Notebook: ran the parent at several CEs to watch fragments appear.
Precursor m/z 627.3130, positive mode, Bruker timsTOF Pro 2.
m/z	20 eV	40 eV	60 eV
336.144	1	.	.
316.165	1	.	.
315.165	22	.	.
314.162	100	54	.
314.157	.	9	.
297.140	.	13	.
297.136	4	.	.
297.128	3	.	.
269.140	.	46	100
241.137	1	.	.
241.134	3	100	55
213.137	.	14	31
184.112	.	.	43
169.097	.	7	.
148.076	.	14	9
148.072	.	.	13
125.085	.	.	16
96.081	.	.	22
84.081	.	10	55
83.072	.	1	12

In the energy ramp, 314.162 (C16H20N5O2+) starts as the base peak and 269.140 (C15H17N4O+) ends as it.
Q: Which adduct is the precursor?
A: [2M+H]+
Q: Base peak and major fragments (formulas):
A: 314.162 C16H20N5O2+, 269.140 C15H17N4O+, 96.081 C6H10N+, 84.081 C5H10N+, 83.072 C5H9N+
Q: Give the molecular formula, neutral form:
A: C16H19N5O2
Q: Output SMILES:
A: NC(=O)C1(NC(=O)Cn2cc(-c3ccccc3)nn2)CCCC1
